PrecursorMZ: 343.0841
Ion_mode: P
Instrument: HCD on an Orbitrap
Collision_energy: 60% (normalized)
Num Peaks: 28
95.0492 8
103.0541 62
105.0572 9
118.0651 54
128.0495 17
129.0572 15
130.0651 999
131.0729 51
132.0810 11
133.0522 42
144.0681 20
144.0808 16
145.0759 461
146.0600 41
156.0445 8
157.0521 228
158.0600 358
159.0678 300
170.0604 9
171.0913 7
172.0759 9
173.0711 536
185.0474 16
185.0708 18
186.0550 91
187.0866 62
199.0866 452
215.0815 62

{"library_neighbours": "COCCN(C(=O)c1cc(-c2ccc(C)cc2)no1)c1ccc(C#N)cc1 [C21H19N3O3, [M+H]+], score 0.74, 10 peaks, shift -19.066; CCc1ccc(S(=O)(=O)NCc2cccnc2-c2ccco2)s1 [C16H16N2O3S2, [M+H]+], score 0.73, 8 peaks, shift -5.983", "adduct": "[M+H]+", "formula": "C18H15ClN2O3", "smiles": "O=C(COc1ccc(Cl)cc1)NCc1cccnc1-c1ccco1"}
